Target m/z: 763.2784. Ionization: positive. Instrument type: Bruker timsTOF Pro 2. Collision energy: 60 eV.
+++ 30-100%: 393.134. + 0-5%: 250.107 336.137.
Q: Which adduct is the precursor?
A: [2M+Na]+
Q: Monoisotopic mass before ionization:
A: 370.1441
Q: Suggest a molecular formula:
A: C19H19FN4O3
